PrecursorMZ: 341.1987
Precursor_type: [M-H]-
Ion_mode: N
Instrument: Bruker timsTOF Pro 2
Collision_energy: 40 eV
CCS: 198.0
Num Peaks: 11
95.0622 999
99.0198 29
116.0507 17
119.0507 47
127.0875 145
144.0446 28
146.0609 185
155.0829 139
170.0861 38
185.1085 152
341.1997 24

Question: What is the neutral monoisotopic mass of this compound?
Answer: 342.2056
Question: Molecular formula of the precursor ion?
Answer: C19H25N4O2-
Question: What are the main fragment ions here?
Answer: 185.1085 C12H13N2-, 170.0861 C11H10N2-, 155.0829 C7H11N2O2-, 146.0609 C9H8NO-, 127.0875 C6H11N2O-, 119.0507 C8H7O-, 95.0622 C5H7N2-
Question: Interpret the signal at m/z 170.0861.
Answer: C11H10N2-
Question: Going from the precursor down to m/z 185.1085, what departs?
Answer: C7H12N2O2
Question: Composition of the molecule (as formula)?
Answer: C19H26N4O2
Question: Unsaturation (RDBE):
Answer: 9
Question: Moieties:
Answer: amide, benzene ring, pyrazole
Question: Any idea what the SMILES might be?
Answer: Cc1cc(C)n(Cc2ccc(C(=O)NCC(=O)NC(C)(C)C)cc2)n1
